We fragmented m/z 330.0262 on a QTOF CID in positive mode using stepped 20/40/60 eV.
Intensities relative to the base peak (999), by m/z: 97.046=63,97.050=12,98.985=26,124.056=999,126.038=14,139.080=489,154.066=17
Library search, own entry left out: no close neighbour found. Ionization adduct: [M+H]+. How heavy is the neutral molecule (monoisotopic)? 329.0192. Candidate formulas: C13H12FNO4S2 (-0.8 ppm), C13H7ClF3N3O2 (+3.1 ppm), C9H11F3N3O3PS (-6.6 ppm), C10H11ClF3N3O2S (-7.1 ppm), C7H12Cl2F3N3O4 (+9.8 ppm); 86 CHNOPSFCl formulas within 10 ppm. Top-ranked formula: C13H12FNO4S2. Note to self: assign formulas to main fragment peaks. 139.080 C8H10FN+, 124.056 C7H7FN+, 97.046 C6H6F+. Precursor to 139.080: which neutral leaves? C5H3O4S2. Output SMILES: CCN(c1cccc(F)c1)S(=O)(=O)c1cc(C(=O)O)cs1.
